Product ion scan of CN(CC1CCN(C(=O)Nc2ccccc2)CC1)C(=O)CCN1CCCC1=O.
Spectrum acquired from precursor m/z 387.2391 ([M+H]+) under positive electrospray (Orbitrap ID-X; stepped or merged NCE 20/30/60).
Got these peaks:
98.060	999	C5H8NO+
140.071	841	C7H10NO2+
294.182	370	C15H24N3O3+
268.202	353	C14H26N3O2+
209.129	229	C11H17N2O2+
165.139	99	C10H17N2+
70.065	78	C4H8N+
98.096	42	C6H12N+
